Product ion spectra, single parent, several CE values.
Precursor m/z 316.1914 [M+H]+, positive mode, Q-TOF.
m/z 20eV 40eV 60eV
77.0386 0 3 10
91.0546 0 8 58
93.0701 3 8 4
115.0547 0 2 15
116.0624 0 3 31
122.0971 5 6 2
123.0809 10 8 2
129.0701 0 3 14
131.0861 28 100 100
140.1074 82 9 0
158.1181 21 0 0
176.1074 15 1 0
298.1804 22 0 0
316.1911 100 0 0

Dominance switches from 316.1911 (C19H26NO3+) to 131.0861 (C10H11+) across the collision energy range.
{"fragments": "298.1804 C19H24NO2+, 176.1074 C11H14NO+, 158.1181 C8H16NO2+, 140.1074 C8H14NO+, 131.0861 C10H11+, 129.0701 C10H9+, 123.0809 C8H11O+, 116.0624 C9H8+", "formula": "C19H25NO3", "smiles": "O=C(Cc1ccc2c(c1)CCC2)NC1CC(O)C12CCOCC2", "name": "2-(2,3-dihydro-1H-inden-5-yl)-N-[(1R,3R)-3-hydroxy-7-oxaspiro[3.5]nonan-1-yl]acetamide"}
